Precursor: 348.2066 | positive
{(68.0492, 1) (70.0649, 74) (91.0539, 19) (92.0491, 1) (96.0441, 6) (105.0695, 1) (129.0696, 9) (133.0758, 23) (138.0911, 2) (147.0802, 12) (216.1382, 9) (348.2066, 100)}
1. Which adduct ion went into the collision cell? [M+H]+
2. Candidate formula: C22H25N3O
3. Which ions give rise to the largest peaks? 147.0802 C10H11O+, 133.0758 C8H9N2+, 129.0696 C10H9+, 91.0539 C7H7+, 70.0649 C4H8N+
4. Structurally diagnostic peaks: 91.0539 = benzyl/tropylium, 70.0649 = pyrrolinium (proline/pyrrolidine immonium)
5. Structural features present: amide, benzene ring, pyrrolidine, imidazole
6. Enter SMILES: C(CCc1ccccc1)C(=O)N1CCC(n2c(C)nc3ccccc32)C1
7. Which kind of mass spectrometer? Orbitrap ID-X
8. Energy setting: NCE 20/45/60 merged
